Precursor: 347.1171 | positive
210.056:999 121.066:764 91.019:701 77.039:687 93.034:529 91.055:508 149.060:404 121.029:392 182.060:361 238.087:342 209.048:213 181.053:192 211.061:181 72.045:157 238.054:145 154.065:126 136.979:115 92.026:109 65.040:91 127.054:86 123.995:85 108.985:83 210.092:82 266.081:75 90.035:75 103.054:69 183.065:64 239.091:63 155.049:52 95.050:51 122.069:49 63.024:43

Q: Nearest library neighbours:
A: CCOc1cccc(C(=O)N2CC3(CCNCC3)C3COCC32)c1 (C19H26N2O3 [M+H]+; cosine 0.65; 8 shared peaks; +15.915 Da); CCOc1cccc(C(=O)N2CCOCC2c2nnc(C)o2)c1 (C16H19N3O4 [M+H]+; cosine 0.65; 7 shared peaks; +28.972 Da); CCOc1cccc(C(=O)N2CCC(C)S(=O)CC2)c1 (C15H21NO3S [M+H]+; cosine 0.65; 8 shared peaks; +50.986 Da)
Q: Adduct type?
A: [M+H]+
Q: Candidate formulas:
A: C11H25Cl2N4O2P (+1.7 ppm), C10H19N8O2PS (+2.6 ppm), C13H19FN4O4S (-3.7 ppm), C18H19ClN2O3 (+4.1 ppm), C13H17ClF2N6O (-6.4 ppm); 89 CHNOPSFCl formulas within 10 ppm
Q: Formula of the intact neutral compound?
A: C18H19ClN2O3
Q: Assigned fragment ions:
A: 210.056 C13H8NO2+; 121.066 C8H9O+; 91.019 C6H3O+
Q: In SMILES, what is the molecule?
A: N(C)(C)C(=O)c1ccc(Cl)c(NC(=O)c2cccc(OCC)c2)c1
Q: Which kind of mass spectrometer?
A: Bruker timsTOF Pro 2
Q: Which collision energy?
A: 60 eV
Q: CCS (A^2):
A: 190.9
